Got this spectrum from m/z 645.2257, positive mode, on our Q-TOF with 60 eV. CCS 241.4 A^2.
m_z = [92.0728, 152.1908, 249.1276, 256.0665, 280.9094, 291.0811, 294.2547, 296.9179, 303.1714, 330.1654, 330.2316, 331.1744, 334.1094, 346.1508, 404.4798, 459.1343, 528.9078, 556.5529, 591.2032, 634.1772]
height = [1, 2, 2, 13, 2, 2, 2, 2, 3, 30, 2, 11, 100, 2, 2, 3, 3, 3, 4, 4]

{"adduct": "[2M+Na]+", "formula": "C15H21NO4S", "name": "N-cyclohexyl-2-(4-methanesulfonylphenoxy)acetamide", "smiles": "CS(=O)(=O)c1ccc(OCC(=O)NC2CCCCC2)cc1"}
